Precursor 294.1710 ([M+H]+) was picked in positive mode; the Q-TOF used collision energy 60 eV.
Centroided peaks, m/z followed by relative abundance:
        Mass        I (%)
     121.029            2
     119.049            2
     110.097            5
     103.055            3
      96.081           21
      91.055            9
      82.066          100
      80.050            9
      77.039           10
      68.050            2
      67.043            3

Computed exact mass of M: 293.1627. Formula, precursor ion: C16H24NO4+. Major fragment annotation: 96.081 C6H10N+, 82.066 C5H8N+, 77.039 C6H5+. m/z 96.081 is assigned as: C6H10N+. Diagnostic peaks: 77.039 = phenyl. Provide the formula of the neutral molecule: C16H23NO4. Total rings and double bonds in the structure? 6. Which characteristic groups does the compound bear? carboxylic acid, alcohol, tertiary amine, benzene ring, piperidine. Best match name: 3-[2-(4-ethyl-4-hydroxypiperidin-1-yl)ethoxy]benzoic acid. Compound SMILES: CCC1(O)CCN(CCOc2cccc(C(=O)O)c2)CC1.
